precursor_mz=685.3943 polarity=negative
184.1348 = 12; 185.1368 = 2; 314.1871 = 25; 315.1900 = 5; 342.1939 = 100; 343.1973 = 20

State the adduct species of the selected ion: [2M-H]-. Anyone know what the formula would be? C18H25N5O2. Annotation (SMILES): N(Cc1ccc(-c2nnn[nH]2)cc1)C(=O)C(C)OC1CCCCCC1. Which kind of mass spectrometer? Bruker timsTOF Pro 2. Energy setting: 40 eV. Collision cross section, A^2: 263.2.
